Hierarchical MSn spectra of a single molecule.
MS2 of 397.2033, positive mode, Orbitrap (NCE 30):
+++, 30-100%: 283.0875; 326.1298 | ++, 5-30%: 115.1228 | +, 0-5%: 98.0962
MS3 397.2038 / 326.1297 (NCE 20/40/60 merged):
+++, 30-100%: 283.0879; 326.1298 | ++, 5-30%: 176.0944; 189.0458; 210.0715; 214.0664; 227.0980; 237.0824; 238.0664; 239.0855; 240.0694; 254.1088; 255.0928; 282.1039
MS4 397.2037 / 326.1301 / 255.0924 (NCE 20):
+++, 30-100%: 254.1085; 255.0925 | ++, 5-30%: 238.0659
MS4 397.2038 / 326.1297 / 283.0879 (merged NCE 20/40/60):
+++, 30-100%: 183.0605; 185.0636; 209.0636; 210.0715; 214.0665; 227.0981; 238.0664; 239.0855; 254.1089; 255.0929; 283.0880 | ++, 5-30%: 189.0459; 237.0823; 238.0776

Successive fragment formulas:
C22H26FN4O2+, minus C4H9N gives C18H17FN3O2+, minus C3H5NO gives C15H12FN2O+
C22H26FN4O2+, minus C4H9N gives C18H17FN3O2+, minus C2H5N gives C16H12FN2O2+
Ionization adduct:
[M+H]+
What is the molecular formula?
C22H25FN4O2
Compound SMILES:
Cc1[nH]c(C=C2C(=O)Nc3ccc(F)cc32)c(C)c1C(=O)NCCN1CCCC1
Proper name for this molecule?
Toceranib
